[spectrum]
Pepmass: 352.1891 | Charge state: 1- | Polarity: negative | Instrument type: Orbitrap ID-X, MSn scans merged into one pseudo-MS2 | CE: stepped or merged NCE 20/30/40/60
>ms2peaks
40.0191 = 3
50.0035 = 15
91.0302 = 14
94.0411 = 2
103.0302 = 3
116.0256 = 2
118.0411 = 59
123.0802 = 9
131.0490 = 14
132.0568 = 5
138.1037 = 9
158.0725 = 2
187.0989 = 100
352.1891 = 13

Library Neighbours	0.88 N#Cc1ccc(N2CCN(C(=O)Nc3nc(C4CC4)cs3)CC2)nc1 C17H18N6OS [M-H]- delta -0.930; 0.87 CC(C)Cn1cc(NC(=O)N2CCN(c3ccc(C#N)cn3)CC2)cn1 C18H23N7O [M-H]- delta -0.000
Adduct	[M-H]-
Candidate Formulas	C18H23N7O (-0.1 ppm), C15H32FN3OS2 (-2.0 ppm), C15H24FN7O2 (-3.3 ppm), C16H28N5O2P (-4.8 ppm); 19 CHNOPSFCl formulas within 5 ppm
Formula	C18H23N7O
Smiles	CCCc1cc(NC(=O)N2CCN(c3ccc(C#N)cn3)CC2)n(C)n1
